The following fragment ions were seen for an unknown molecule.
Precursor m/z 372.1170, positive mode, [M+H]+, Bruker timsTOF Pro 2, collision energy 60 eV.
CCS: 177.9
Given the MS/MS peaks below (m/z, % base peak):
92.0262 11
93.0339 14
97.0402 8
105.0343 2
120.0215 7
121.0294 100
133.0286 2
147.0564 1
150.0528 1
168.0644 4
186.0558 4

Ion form [M+H]+; neutral M computed as 372.1170 - 1.0073 = 371.1097.
A 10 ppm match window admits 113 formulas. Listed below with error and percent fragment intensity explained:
C16H16F3N3O4 +1.2 ppm, 100%
C11H14FN9O5 -1.3 ppm, 100%
C14H13N9O4 +1.8 ppm, 100%
C12H18N7O5P -2.6 ppm, 100%
C14H21N5O3S2 +3.1 ppm, 100%
Tie-break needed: C16H16F3N3O4 = C14H13N9O4 on fragment coverage. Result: C16H16F3N3O4 (+1.2 ppm, RDBE 9).
Product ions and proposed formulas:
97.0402 C4H5N2O+, loss of C12H12F3NO3
93.0339 C6H5O+, loss of C10H12F3N3O3
Name: 1-{2-[(5-methyl-1,2,4-oxadiazol-3-yl)methoxy]benzoyl}-3-(trifluoromethyl)pyrrolidin-3-ol; Formula: C16H16F3N3O4; SMILES: Cc1nc(COc2ccccc2C(=O)N2CCC(O)(C(F)(F)F)C2)no1
